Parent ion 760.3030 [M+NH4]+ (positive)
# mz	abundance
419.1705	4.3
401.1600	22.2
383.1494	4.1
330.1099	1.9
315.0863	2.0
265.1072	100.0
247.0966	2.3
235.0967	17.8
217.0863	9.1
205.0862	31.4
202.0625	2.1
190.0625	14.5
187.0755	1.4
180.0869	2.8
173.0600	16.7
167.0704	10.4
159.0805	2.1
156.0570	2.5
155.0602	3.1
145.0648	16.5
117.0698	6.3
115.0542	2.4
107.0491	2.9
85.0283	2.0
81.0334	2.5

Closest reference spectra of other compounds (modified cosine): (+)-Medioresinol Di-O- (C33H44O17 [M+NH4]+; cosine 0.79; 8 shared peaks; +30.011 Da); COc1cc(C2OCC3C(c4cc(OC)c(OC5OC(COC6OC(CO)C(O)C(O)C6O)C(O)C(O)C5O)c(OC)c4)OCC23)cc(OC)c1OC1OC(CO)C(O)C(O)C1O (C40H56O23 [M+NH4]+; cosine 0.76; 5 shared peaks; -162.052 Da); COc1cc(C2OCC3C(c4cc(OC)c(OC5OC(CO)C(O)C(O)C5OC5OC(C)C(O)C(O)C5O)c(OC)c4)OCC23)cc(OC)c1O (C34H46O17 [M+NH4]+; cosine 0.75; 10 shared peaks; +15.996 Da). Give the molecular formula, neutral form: C34H46O18. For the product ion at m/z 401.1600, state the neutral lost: C12H25NO11. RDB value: 12. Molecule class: Lignans, neolignans and related compounds / Lignan glycosides. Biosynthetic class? Shikimates and Phenylpropanoids; Lignans; Furofuranoid lignans. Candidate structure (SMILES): COc1cc(C2OCC3C(c4cc(OC)c(OC5OC(CO)C(O)C(O)C5O)c(OC)c4)OCC23)cc(OC)c1OC1OC(CO)C(O)C(O)C1O. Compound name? Liriodendrin. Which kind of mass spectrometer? Orbitrap ID-X. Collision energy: NCE 15/20/60 merged.
